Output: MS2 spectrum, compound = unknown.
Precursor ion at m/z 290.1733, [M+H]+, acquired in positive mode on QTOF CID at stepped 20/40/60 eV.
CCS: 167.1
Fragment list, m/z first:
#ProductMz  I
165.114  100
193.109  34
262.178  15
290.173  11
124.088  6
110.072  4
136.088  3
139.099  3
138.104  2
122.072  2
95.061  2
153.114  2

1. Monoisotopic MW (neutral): 289.1651
2. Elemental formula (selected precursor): C13H20N7O+
3. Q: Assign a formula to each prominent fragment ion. 262.178 C12H20N7+, 193.109 C9H13N4O+, 165.114 C8H13N4+, 124.088 C6H10N3+, 110.072 C5H8N3+
4. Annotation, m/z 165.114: C8H13N4+
5. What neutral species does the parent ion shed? CO (carbon monoxide) to 262.178
6. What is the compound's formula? C13H19N7O
7. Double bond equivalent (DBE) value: 8
8. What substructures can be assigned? lactam, tertiary amine, piperazine, pyrazole
9. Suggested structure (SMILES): CCn1ncnc1CN1CCN(c2cnn(C)c2)C(=O)C1
